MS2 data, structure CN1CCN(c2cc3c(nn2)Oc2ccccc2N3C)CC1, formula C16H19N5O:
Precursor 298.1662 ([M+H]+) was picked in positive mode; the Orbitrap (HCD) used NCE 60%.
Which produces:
big peaks (30-100%): [226.085]
mid-size peaks (5-30%): [252.100 241.108 84.080 42.034]
small peaks (0-5%): [227.093 108.068 267.124 58.065]
